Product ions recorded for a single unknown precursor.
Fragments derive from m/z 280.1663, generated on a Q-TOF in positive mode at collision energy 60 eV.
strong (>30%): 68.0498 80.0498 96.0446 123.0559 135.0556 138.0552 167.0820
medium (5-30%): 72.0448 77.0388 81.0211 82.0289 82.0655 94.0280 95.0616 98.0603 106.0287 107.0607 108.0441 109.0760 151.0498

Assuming [M+H]+, what neutral mass results? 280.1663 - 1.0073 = 279.1590 Da.
Even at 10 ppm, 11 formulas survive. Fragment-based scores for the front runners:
C14H21N3O3 +2.6 ppm, 99%
C12H26NO4P -3.3 ppm, 49%
C9H22ClN7O +5.7 ppm, 40%
m/z 151.0498: C7H7N2O2+ (C14H21N3O3); unassigned (C12H26NO4P).
On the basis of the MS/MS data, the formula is C14H21N3O3 (+2.6 ppm; 6 rings and double bonds).
So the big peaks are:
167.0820 C8H11N2O2+, loss of C6H11NO
138.0552 C7H8NO2+, loss of C7H14N2O
135.0556 C7H7N2O+, loss of C7H15NO2
123.0559 C6H7N2O+, loss of C8H15NO2
96.0446 C5H6NO+, loss of C9H16N2O2
80.0498 C5H6N+, loss of C9H16N2O3
68.0498 C4H6N+, loss of C10H16N2O3
Bond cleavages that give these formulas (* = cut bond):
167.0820 *Cn1nc(C)c(C(=O)OC)c1C
123.0559 *C(=O)c1c(C)nn(*)c1C
Taken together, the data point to methyl 1-[(cyclopentylcarbamoyl)methyl]-3,5-dimethyl-1H-pyrazole-4-carboxylate (C14H21N3O3; COC(=O)c1c(C)nn(CC(=O)NC2CCCC2)c1C).
